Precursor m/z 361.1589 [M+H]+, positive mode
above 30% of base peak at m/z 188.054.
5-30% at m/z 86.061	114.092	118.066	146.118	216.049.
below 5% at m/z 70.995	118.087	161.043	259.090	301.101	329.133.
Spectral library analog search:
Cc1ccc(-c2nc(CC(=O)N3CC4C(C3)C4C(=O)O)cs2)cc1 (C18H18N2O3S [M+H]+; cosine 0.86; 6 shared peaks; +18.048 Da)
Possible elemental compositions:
C19H24N2O3S (+2.4 ppm), C17H26F2N2S2 (+3.0 ppm), C11H20F4N6O3 (-4.7 ppm), C9H19F3N8O4 (+9.7 ppm), C15H20N8OS (+9.8 ppm); 86 CHNOPSFCl formulas within 10 ppm
What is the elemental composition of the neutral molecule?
C19H24N2O3S
Which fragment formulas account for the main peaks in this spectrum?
216.049 C12H10NOS+; 188.054 C11H10NS+; 146.118 C7H16NO2+
RDBE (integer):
9
Translate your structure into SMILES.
C(C(=O)N1CCOCC1CCOC)c1csc(-c2ccc(C)cc2)n1
Chemical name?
1-[3-(2-methoxyethyl)morpholin-4-yl]-2-[2-(4-methylphenyl)-1,3-thiazol-4-yl]ethan-1-one
MS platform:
Bruker timsTOF Pro 2
Which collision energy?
40 eV
Collision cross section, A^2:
188.3
